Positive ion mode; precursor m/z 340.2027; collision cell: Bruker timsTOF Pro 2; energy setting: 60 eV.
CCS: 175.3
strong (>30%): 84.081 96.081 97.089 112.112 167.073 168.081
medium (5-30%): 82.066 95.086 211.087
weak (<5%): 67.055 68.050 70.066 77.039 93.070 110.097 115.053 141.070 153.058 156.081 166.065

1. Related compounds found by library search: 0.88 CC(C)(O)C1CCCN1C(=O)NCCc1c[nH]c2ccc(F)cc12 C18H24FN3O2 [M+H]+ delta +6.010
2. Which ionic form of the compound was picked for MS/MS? [M+H]+
3. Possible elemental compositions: C14H31Cl2N5 (-0.7 ppm), C20H25N3O2 (+2.2 ppm), C19H30ClNO2 (-3.2 ppm), C25H25N (-9.7 ppm); 29 CHNOPSFCl formulas within 10 ppm
4. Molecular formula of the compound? C20H25N3O2
5. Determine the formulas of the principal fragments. 211.087 C13H11N2O+, 168.081 C12H10N+, 167.073 C12H9N+, 112.112 C7H14N+, 97.089 C6H11N+, 96.081 C6H10N+, 95.086 C7H11+, 84.081 C5H10N+
6. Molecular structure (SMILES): CC(C)(O)C1CCCN1C(=O)NCc1cccc(-c2ccccn2)c1
